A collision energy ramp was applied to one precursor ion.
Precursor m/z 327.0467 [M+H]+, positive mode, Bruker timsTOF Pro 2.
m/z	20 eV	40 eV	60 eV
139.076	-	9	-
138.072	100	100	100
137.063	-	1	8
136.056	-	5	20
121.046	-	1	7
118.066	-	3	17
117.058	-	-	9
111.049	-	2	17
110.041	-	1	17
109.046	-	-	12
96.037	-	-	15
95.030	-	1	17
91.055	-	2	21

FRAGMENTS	138.072 C8H9FN+; 136.056 C8H7FN+; 118.066 C8H8N+; 111.049 C6H6FN+; 110.041 C6H5FN+; 109.046 C7H6F+; 96.037 C6H5F+; 95.030 C6H4F+
FORMULA	C15H13Cl2FN2O
NAME	N-(2,4-dichlorophenyl)-2-[(4-fluorophenyl)amino]propanamide
SMILES	Fc1ccc(NC(C)C(=O)Nc2ccc(Cl)cc2Cl)cc1
